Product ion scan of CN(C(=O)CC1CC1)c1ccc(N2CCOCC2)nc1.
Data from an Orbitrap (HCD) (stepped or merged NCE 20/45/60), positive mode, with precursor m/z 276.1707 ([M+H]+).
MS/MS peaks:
m/z 276.171 intensiteit 100 "C15H22N3O2+"
m/z 137.071 intensiteit 39 "C7H9N2O+"
m/z 192.113 intensiteit 25 "C10H14N3O+"
m/z 181.097 intensiteit 19
m/z 150.103 intensiteit 15 "C8H12N3+"
m/z 148.087 intensiteit 14 "C8H10N3+"
m/z 55.054 intensiteit 12 "C4H7+"
m/z 96.081 intensiteit 11 "C6H10N+"
